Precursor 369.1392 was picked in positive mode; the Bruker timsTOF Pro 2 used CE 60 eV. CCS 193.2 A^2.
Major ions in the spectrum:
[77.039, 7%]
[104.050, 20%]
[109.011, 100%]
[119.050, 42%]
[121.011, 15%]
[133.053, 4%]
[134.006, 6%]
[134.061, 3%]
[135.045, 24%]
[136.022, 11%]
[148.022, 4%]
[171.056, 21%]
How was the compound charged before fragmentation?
[M+H]+
Ion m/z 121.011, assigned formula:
C7H5S+
Which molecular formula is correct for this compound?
C19H20N4O2S
Identify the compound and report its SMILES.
COc1ccc(-c2nc(C#N)c(NCC(c3cccs3)N(C)C)o2)cc1
